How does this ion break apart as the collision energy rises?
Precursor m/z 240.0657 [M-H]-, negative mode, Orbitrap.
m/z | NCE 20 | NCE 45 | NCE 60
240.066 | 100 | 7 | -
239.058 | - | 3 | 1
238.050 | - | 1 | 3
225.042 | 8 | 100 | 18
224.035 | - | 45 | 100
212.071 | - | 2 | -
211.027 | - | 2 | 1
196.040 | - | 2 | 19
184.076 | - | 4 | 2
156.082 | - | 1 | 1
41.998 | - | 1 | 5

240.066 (C14H10NO3-) is most intense at low collision energy but is overtaken by 224.035 (C13H6NO3-) at high collision energy.
Question: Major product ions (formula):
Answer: 225.042 C13H7NO3-; 224.035 C13H6NO3-; 196.040 C12H6NO2-
Question: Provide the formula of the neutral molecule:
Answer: C14H11NO3
Question: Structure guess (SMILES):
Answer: CC1(C)C(=O)NC2=C1C(=O)C(=O)c1ccccc12
